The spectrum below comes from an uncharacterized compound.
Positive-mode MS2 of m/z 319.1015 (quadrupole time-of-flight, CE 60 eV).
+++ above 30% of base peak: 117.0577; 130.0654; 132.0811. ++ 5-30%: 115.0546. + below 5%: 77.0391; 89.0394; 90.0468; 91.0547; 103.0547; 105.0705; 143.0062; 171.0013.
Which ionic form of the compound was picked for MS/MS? [M+H]+. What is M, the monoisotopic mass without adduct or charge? 318.0935. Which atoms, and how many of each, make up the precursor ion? C17H17ClFN2O+. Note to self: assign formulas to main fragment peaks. 132.0811 C9H10N+; 130.0654 C9H8N+; 117.0577 C8H7N+. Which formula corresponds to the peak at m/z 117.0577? C8H7N+. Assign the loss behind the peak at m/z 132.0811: C8H7ClFNO. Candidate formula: C17H16ClFN2O. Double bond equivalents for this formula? 10. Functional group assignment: amide, benzene ring, pyridine, aryl fluoride, aryl chloride. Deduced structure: Cc1c(F)ccc(Cl)c1C(=O)NC1CCc2ncccc2C1. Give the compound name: 6-chloro-3-fluoro-2-methyl-N-(5,6,7,8-tetrahydroquinolin-6-yl)benzamide.
